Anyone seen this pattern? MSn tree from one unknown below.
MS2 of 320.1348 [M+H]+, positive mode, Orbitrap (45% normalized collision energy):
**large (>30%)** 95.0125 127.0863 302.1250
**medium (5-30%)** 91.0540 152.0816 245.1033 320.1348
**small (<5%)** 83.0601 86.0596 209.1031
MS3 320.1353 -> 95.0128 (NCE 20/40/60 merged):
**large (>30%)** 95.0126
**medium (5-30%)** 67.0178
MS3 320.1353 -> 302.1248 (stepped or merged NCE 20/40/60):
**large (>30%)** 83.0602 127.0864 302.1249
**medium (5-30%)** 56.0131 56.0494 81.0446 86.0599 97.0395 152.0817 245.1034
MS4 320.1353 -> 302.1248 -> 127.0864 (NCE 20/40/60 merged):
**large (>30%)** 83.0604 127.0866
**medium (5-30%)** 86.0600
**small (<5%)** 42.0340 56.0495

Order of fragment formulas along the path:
C14H18N5O4+ -(C9H15N5O2)-> C5H3O2+
C14H18N5O4+ -(H2O)-> C14H16N5O3+
formula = C14H17N5O4
smiles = COc1nc(CNC(=O)c2ccoc2)nc(N2CCOCC2)n1
